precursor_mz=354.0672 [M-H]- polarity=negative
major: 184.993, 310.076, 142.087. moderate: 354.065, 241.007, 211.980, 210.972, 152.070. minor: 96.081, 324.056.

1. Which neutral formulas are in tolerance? C17H19Cl2NO3 (+0.8 ppm), C10H20F3NO5S2 (+2.8 ppm), C10H14N9O2PS (+4.5 ppm); 116 CHNOPSFCl formulas within 10 ppm
2. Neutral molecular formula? C17H19Cl2NO3
3. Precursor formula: C17H18Cl2NO3-
4. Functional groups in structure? carboxylic acid; amide; benzene ring; piperidine; aryl chloride
5. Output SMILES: CC1(C(=O)O)CCCN(C(=O)C2CC2c2cc(Cl)cc(Cl)c2)C1
6. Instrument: Bruker timsTOF Pro 2
7. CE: 40 eV
8. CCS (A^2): 183.4
